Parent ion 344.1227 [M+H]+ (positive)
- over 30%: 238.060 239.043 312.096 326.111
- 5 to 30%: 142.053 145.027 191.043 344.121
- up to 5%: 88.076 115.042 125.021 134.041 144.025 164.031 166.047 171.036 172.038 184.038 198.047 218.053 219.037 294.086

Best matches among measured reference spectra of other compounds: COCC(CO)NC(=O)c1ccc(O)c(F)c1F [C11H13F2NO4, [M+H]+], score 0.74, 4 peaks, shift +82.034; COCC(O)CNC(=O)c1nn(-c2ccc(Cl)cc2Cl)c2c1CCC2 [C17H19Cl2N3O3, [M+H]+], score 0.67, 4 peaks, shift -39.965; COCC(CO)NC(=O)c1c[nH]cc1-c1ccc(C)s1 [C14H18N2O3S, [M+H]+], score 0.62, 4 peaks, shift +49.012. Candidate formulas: C13H21F3NO4P (-1.8 ppm), C15H16F3N3O3 (+3.1 ppm), C17H17N3O5 (-4.1 ppm); 71 CHNOPSFCl formulas within 10 ppm. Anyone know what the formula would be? C15H16F3N3O3. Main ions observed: 326.111 C15H15F3N3O2+, 312.096 C14H13F3N3O2+, 239.043 C11H6F3N2O+, 238.060 C11H7F3N3+, 218.053 C11H6F2N3+, 145.027 C7H4F3+, 142.053 C9H6N2+. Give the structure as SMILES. COCC(CO)NC(=O)c1ccn(-c2cccc(C(F)(F)F)c2)n1. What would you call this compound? N-(1-hydroxy-3-methoxypropan-2-yl)-1-[3-(trifluoromethyl)phenyl]-1H-pyrazole-3-carboxamide. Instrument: Bruker timsTOF Pro 2. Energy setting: 20/40/60 eV combined. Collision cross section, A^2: 177.8.
